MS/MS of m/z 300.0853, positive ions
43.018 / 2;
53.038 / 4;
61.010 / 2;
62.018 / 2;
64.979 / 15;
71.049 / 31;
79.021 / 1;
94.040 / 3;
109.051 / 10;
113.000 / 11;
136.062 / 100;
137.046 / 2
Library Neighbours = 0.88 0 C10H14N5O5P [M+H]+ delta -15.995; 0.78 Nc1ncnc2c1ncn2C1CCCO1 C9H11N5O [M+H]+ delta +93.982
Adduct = [M+H]+
Candidate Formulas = C11H22ClNO2S2 (-0.1 ppm), C9H16ClF2N5S (-0.9 ppm), C10H14N5O4P (-1.1 ppm), C14H15F2NO2S (-3.8 ppm); 23 CHNOPSFCl formulas within 5 ppm
Formula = C10H14N5O4P
Fragments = 136.062 C5H6N5+, 71.049 C4H7O+, 64.979 H2O2P+
Smiles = Nc1ncc2ncn(CC3(OCP(=O)(O)O)CC3)c2n1
Name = Besifovir
Instrument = Orbitrap ID-X
Collision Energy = NCE 60
